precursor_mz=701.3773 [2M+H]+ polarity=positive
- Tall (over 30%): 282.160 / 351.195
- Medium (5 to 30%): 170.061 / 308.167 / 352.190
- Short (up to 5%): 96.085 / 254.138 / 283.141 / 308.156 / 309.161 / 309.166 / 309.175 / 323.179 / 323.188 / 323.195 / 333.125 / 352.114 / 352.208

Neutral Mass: 350.1855
Formula: C19H22N6O
Precursor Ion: C38H45N12O2+
Smiles: CN(C)C1CN(C(=O)c2ccc(C3(C#N)CC3)cc2)CC1n1ccnn1
Instrument: Bruker timsTOF Pro 2
Collision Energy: 40 eV
Ccs: 257.3
